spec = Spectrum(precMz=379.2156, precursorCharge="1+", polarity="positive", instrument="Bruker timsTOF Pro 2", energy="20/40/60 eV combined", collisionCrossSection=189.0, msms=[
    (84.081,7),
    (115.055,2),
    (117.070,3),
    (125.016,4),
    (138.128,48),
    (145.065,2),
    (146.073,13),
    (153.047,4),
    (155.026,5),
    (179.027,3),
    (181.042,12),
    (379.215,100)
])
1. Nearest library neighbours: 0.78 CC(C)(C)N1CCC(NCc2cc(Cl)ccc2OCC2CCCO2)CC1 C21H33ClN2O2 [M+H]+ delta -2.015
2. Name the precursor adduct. [M+H]+
3. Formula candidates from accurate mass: C21H31ClN2O2 (+2.4 ppm), C15H31F4N2O2P (+6.3 ppm), C24H27FN2O (-6.4 ppm); 50 CHNOPSFCl formulas within 10 ppm
4. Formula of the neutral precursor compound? C21H31ClN2O2
5. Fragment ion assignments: 181.042 C10H10ClO+, 155.026 C8H8ClO+, 153.047 C9H10Cl+, 138.128 C9H16N+, 84.081 C5H10N+
6. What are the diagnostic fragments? 125.016 = chlorobenzyl; 84.081 = tetrahydropyridinium (piperidine type)
7. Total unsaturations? 7
8. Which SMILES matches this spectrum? Clc1ccc(OCC2CCCO2)c(CNC2CCN(CC3CC3)CC2)c1
9. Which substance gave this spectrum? N-({5-chloro-2-[(oxolan-2-yl)methoxy]phenyl}methyl)-1-(cyclopropylmethyl)piperidin-4-amine
